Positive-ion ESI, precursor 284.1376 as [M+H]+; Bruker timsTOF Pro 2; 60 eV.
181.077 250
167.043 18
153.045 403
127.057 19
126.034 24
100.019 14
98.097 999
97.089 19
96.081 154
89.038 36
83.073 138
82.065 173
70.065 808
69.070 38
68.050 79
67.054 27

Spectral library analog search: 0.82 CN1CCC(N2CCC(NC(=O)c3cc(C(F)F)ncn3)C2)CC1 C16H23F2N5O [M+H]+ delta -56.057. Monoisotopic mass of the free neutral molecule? 283.1296. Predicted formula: C14H16F3N3. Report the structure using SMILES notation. CN1CCC(Nc2cc(C#N)ccc2C(F)(F)F)CC1.
